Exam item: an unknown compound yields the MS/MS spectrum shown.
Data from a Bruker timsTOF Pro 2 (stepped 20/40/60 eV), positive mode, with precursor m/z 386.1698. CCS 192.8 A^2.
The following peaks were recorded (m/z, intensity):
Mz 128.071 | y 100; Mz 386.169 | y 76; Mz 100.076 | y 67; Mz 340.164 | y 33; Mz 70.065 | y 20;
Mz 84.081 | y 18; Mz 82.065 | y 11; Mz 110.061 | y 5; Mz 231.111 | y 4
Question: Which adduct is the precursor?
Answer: [M+H]+
Question: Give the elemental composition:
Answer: C18H22F3N3O3
Question: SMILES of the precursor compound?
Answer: O=C(O)C1CCCN1CC(=O)N1CCN(c2cccc(C(F)(F)F)c2)CC1
